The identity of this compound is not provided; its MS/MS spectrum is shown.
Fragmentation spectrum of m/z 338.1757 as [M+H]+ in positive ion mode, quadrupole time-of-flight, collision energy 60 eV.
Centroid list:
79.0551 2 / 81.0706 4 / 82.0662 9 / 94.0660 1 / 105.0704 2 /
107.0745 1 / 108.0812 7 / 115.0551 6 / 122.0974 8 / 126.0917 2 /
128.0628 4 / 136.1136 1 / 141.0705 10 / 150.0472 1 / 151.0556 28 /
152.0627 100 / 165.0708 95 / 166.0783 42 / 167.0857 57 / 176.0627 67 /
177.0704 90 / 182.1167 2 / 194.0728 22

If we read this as [M+H]+, the neutral should be 338.1757 - 1.0073 = 337.1684 Da.
My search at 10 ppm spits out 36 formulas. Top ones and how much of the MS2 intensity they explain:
C21H23NO3 +1.9 ppm, 99%
C19H20FN5 -5.5 ppm, 99%
C17H19N7O +9.8 ppm, 100%
Both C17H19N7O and C21H23NO3 rationalize the MS/MS pattern to the same extent, and the correct formula is C21H23NO3 (+1.9 ppm, RDBE 11).
Fragment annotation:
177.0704 C14H9+, loss of C7H15NO3
176.0627 C14H8+, loss of C7H16NO3
167.0857 C13H11+, loss of C8H13NO3
165.0708 C13H9+, loss of C8H15NO3
152.0627 C12H8+, loss of C9H16NO3
Putative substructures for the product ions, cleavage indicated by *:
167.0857 *C1CC1c1ccc2ccccc2c1
165.0708 *C1CC1c1ccc2ccccc2c1
152.0627 *CC(*)c1ccc2ccccc2c1
On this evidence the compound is rac-2-[(3R,4R)-4-methyl-1-[2-(naphthalen-2-yl)cyclopropanecarbonyl]pyrrolidin-3-yl]acetic acid (C21H23NO3), SMILES CC1CN(C(=O)C2CC2c2ccc3ccccc3c2)CC1CC(=O)O.
Stereoisomers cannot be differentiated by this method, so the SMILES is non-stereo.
